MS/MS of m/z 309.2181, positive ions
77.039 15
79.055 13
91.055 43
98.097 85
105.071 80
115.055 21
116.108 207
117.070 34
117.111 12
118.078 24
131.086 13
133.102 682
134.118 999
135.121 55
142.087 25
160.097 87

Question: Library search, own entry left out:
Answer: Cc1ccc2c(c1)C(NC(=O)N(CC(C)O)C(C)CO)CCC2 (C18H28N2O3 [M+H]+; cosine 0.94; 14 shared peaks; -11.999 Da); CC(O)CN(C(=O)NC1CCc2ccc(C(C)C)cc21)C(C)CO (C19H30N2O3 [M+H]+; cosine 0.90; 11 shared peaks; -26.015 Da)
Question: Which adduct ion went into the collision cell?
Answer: [M+H]+
Question: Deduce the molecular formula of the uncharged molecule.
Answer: C17H28N2O3
Question: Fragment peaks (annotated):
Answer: 160.097 C7H14NO3+; 134.118 C6H16NO2+; 133.102 C10H13+; 117.070 C9H9+; 116.108 C6H14NO+; 105.071 C8H9+; 98.097 C6H12N+; 91.055 C7H7+
Question: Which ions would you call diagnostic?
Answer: 91.055 = benzyl/tropylium
Question: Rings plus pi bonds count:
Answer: 5
Question: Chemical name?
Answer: 3-(1-hydroxypropan-2-yl)-3-(2-hydroxypropyl)-1-[(2,4,6-trimethylphenyl)methyl]urea
Question: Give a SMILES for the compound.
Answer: c1c(C)cc(C)c(CNC(=O)N(CC(C)O)C(C)CO)c1C
Question: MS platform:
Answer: Bruker timsTOF Pro 2
Question: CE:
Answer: 20/40/60 eV combined
Question: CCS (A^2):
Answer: 178.1
